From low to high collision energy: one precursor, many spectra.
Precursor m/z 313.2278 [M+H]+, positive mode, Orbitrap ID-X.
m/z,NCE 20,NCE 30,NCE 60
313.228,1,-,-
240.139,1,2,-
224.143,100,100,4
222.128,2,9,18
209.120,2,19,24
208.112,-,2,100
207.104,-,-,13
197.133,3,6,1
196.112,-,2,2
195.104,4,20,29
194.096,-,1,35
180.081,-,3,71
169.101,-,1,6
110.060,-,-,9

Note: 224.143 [C16H18N+] is the top peak at low CE, replaced by 208.112 [C15H14N+] once the energy is high.
Write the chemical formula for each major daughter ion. 224.143 C16H18N+, 222.128 C16H16N+, 209.120 C15H15N+, 208.112 C15H14N+, 207.104 C15H13N+, 195.104 C14H13N+, 194.096 C14H12N+, 180.081 C13H10N+
So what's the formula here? C20H28N2O
Annotated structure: CCc1cccc(CC)c1C(OCCN(C)C)c1ccncc1
